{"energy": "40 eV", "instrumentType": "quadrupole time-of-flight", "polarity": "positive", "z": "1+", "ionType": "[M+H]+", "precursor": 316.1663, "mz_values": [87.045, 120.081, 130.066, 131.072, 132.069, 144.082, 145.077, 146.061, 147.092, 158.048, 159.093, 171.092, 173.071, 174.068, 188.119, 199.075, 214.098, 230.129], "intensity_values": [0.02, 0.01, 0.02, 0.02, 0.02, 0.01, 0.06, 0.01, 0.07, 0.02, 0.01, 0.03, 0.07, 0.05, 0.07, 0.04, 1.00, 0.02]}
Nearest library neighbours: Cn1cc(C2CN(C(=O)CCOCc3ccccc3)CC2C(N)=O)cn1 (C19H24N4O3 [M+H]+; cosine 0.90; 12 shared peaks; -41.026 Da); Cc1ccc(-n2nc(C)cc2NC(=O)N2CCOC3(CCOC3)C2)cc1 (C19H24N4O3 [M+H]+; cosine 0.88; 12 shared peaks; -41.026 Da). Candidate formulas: C17H21N3O3 (+2.3 ppm), C8H26N7O2PS (-5.1 ppm), C14H25N3O3S (-8.4 ppm); 34 CHNOPSFCl formulas within 10 ppm. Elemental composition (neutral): C17H21N3O3. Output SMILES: Cc1cc(NC(=O)CC2OCCCO2)n(-c2ccccc2C)n1.
